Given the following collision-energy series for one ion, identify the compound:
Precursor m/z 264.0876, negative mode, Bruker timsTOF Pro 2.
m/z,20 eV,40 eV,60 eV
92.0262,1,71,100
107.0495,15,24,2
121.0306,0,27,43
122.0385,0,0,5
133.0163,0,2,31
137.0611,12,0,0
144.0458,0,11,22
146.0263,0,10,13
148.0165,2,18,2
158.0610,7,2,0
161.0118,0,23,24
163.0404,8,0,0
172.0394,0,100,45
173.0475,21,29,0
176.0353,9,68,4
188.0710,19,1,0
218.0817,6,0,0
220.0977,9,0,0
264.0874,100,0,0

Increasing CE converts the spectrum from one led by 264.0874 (C13H14NO5-) to one led by 92.0262 (C6H4O-).
What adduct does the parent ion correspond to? [M-H]-. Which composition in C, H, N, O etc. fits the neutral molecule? C13H15NO5. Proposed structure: COc1ccc(C(=O)NC2(C(=O)O)CC2)c(OC)c1.
